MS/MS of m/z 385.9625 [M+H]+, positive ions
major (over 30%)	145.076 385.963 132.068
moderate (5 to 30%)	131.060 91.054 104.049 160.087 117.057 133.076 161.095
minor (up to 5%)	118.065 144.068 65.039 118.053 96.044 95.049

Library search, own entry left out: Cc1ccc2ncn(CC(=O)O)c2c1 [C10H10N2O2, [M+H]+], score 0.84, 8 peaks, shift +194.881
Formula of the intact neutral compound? C13H12BrN3O2S2
What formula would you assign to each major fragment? 145.076 C9H9N2+, 132.068 C8H8N2+, 131.060 C8H7N2+
Neutral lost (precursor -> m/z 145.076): C4H4BrNO2S2
What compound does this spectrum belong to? 5-BROMO-N-(2-{1H-PYRROLO[2,3-B]PYRIDIN-3-YL}ETHYL)THIOPHENE-2-SULFONAMIDE
Canonical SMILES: O=S(=O)(NCCc1c[nH]c2ncccc12)c1ccc(Br)s1
Instrument: Orbitrap ID-X, MSn scans merged into one pseudo-MS2
Energy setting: stepped or merged NCE 20/40/45/60
